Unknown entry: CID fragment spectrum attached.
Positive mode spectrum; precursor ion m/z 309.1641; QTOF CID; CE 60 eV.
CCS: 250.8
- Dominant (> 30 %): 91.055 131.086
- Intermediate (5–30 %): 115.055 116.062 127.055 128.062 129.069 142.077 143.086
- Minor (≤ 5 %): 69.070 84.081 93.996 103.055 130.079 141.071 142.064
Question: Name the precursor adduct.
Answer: [M+H]+
Question: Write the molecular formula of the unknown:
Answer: C16H24N2O2S
Question: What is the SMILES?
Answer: CC(C1CC1)N(C)S(=O)(=O)NC1CCc2ccccc2C1
